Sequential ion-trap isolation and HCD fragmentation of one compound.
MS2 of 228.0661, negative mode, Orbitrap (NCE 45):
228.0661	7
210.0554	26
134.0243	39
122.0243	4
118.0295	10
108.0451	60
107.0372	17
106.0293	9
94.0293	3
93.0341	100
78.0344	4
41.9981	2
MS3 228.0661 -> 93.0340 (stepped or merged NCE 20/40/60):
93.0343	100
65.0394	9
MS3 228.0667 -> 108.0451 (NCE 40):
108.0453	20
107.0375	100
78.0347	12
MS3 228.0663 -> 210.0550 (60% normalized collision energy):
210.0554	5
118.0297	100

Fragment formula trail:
C13H10NO3- -(C7H5NO2)-> C6H5O-
C13H10NO3- -(C7H4O2)-> C6H6NO-
C13H10NO3- -(H2O)-> C13H8NO2-
Q: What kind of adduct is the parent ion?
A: [M-H]-
Q: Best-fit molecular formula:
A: C13H11NO3
Q: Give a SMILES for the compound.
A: O=C(Nc1ccc(O)cc1)c1ccccc1O
Q: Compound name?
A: osalmid
